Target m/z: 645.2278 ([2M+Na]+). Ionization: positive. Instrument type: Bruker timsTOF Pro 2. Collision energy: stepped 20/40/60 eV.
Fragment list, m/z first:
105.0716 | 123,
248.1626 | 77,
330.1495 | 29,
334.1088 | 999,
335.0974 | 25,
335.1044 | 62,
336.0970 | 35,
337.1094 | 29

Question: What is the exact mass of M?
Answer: 311.1191
Question: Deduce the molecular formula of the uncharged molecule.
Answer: C15H21NO4S
Question: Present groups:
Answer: carboxylic acid, sulfonamide, benzene ring
Question: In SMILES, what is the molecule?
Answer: Cc1cccc(CS(=O)(=O)NC2CCC(C(=O)O)CC2)c1
